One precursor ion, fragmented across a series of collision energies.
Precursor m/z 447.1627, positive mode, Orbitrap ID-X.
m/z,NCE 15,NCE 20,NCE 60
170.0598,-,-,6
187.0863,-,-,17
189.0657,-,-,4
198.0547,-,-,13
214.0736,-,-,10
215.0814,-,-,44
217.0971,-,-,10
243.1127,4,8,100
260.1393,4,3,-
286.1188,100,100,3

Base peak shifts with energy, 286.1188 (C15H16N3O3+) first, then 243.1127 (C14H15N2O2+) at the top of the ramp.
ADDUCT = [M+H]+
FORMULA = C22H21F3N4O3
SMILES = CCOc1ccc(-c2ccc(=O)n(CCNC(=O)Nc3ccc(C(F)(F)F)cc3)n2)cc1
